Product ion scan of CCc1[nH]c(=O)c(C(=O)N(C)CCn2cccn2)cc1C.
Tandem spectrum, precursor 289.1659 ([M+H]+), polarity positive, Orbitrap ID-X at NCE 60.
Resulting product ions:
43.0178	6
58.0650	22
81.0697	23
91.0541	7
93.0572	8
94.0650	5
108.0807	14
109.0647	16
154.0862	7
164.0707	31
182.0813	100
221.1288	15
